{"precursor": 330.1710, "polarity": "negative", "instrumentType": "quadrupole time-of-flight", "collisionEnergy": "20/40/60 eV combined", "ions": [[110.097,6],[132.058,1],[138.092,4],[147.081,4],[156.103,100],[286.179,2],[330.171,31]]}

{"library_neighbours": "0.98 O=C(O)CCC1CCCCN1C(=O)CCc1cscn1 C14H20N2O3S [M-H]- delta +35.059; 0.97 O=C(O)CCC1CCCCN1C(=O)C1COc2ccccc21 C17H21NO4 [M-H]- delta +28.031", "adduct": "[M-H]-", "candidate_formulas": "C19H25NO4 (-0.2 ppm), C9H23F2N7O4 (+1.0 ppm), C14H26ClN5O2 (+2.3 ppm), C9H26FN7O3S (-5.8 ppm), C15H21N7O2 (+7.9 ppm); 28 CHNOPSFCl formulas within 10 ppm", "formula": "C19H25NO4", "smiles": "O=C(O)CCC1CCCCN1C(=O)CC1CCOc2ccccc21", "name": "3-{1-[2-(3,4-dihydro-2H-1-benzopyran-4-yl)acetyl]piperidin-2-yl}propanoic acid"}
